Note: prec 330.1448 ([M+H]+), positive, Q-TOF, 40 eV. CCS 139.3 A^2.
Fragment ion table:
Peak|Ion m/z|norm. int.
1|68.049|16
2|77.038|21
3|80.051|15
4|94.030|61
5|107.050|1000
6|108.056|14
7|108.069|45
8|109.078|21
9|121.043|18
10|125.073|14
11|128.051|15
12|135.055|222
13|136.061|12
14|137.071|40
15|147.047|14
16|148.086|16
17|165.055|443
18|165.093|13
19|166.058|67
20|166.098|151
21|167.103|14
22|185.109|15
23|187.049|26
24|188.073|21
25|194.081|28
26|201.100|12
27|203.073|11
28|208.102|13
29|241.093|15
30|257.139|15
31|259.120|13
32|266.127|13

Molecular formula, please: C17H19N3O4
In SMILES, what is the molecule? Cc1ncc(C(=O)N(C)Cc2ccc(OCC(=O)O)cc2)c(C)n1
